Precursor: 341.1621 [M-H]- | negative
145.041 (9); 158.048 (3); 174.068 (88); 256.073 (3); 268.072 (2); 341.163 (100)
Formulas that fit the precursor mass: C18H22N4O3 (+0.5 ppm), C15H26ClF3N2O (+2.3 ppm), C13H31ClN4S2 (+4.4 ppm), C15H26N4O3S (-9.3 ppm); 48 CHNOPSFCl formulas within 10 ppm. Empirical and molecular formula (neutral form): C18H22N4O3. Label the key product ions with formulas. 174.068 C9H8N3O-; 145.041 C8H5N2O-. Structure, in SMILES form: CC(C)CN1CC(C(=O)NCc2nc3ccccc3c(=O)[nH]2)CC1=O. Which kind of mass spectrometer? Bruker timsTOF Pro 2. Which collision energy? 20/40/60 eV combined. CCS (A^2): 188.0.
